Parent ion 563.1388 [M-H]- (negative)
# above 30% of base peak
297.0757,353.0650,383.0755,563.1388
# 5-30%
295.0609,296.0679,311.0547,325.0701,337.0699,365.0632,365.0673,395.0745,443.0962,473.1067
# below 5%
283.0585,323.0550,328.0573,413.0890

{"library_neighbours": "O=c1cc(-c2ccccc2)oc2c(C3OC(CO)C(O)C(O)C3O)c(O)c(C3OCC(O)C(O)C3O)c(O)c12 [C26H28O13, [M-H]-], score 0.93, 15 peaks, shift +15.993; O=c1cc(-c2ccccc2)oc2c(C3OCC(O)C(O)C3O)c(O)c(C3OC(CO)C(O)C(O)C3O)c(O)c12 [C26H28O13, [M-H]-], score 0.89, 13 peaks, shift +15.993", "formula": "C26H28O14", "rdbe": "13", "class": "Flavonoids / Flavonoid glycosides", "np_class": "Shikimates and Phenylpropanoids > Flavonoids > Flavones", "smiles": "O=c1cc(-c2ccc(O)cc2)oc2c(C3OC(CO)C(O)C(O)C3O)c(O)c(C3OCC(O)C(O)C3O)c(O)c12", "name": "isoschaftoside", "reported_from": "Passiflora incarnata, Vicia faba, Vitex polygama and 37 more", "instrument": "Orbitrap ID-X", "collision_energy": "NCE 20/45/60 merged"}
